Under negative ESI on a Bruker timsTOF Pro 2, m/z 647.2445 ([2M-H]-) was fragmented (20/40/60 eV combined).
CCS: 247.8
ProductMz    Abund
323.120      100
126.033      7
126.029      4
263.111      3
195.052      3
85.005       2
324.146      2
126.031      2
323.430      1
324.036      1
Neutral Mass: 324.1256
Formula: C14H20N4O3S
Rdbe: 7
Groups: amide, nitro, thioether, pyrazole
Smiles: C12(CCCCC1)CN(C(=O)c1n[nH]c(C)c1[N+](=O)[O-])CCS2
Name: 4-(5-methyl-4-nitro-1H-pyrazole-3-carbonyl)-1-thia-4-azaspiro[5.5]undecane
